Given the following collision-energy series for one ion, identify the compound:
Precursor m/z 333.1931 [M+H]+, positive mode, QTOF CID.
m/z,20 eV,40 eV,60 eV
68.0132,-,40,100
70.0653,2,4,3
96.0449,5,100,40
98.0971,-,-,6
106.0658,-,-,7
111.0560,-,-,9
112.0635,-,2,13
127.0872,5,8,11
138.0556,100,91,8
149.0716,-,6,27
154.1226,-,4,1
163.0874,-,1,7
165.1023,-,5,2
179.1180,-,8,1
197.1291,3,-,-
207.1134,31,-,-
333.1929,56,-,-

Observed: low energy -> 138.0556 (C7H8NO2+) base peak; high energy -> 68.0132 (C3H2NO+) base peak.
- Formula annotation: C17H24N4O3
- Structure, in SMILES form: CCc1noc(C)c1C(=O)N1CCCC1c1c(C)nn(C)c1OC
